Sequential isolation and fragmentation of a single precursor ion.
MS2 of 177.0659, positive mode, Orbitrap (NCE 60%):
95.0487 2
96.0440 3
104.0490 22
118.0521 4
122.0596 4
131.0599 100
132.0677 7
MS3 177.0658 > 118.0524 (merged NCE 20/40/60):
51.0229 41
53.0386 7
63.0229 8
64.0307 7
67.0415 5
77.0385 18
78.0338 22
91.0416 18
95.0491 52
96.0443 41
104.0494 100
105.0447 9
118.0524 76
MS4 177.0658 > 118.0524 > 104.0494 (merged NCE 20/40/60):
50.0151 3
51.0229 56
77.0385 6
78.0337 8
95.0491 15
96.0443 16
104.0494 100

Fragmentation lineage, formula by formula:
C9H9N2O2+ -(C2H3O2)-> C7H6N2+ -(N)-> C7H6N+
So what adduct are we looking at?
[M+H]+
Deduce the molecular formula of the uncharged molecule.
C9H8N2O2
Best-matching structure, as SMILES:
C(C(=O)O)c1c[nH]c2ncccc12
